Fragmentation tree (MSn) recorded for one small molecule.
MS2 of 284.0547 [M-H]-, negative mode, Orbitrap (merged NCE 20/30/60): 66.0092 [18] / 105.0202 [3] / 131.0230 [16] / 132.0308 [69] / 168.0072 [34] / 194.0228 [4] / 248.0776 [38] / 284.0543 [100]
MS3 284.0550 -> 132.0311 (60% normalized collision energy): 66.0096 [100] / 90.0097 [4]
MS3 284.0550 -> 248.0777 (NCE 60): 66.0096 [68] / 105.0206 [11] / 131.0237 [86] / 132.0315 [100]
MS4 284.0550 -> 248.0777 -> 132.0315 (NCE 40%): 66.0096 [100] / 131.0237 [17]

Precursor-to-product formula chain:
C10H11ClN5O3- -(C5H9ClO3)-> C5H2N5-
C10H11ClN5O3- -(ClH)-> C10H10N5O3- -(C5H8O3)-> C5H2N5-
Question: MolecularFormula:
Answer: C10H12ClN5O3
Question: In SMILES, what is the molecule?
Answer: Nc1nc(Cl)nc2c1ncn2C1CC(O)C(CO)O1
Question: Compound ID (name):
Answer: Cladribine
